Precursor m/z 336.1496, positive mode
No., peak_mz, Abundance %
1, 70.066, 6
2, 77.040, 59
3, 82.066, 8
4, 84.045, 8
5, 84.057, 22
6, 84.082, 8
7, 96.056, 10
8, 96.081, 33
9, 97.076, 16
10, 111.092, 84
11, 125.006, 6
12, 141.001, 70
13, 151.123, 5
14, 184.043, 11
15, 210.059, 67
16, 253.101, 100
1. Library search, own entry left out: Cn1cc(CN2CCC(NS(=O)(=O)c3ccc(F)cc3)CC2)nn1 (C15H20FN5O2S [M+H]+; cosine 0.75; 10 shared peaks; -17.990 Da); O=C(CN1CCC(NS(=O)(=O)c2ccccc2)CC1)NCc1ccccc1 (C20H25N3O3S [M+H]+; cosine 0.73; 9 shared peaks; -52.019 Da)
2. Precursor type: [M+H]+
3. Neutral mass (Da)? 335.1416
4. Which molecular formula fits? C15H21N5O2S
5. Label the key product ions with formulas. 253.101 C12H17N2O2S+, 141.001 C6H5O2S+, 111.092 C6H11N2+
6. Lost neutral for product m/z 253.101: C3H5N3
7. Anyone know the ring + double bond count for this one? 8
8. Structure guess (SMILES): Cn1nncc1CN1CCC(NS(=O)(=O)c2ccccc2)CC1
9. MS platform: Bruker timsTOF Pro 2
10. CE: 40 eV
11. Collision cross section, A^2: 183.4
